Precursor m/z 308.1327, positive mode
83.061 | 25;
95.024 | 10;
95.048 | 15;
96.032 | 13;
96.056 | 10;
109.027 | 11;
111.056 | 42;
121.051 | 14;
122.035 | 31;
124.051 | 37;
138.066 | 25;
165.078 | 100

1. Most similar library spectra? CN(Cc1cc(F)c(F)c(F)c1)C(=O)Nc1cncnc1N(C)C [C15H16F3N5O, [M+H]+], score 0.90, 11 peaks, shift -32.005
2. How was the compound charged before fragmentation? [M+H]+
3. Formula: C14H15F2N5O
4. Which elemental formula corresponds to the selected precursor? C14H16F2N5O+
5. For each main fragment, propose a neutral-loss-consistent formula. 165.078 C7H9N4O+; 124.051 C5H6N3O+; 122.035 C5H4N3O+; 121.051 C5H5N4+; 96.056 C4H6N3+
6. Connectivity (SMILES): CN(C)c1ncncc1NC(=O)NCc1cc(F)ccc1F
7. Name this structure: 1-[(2,5-difluorophenyl)methyl]-3-[4-(dimethylamino)pyrimidin-5-yl]urea
8. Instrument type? Bruker timsTOF Pro 2
9. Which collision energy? 60 eV
10. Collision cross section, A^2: 170.8
